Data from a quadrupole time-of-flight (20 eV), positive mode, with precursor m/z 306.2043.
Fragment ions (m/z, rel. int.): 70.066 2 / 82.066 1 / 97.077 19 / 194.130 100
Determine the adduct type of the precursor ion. [M+H]+
Write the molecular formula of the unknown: C14H23N7O
Enter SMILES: CCCn1nnnc1CN1CCCC1c1noc(C(C)C)n1
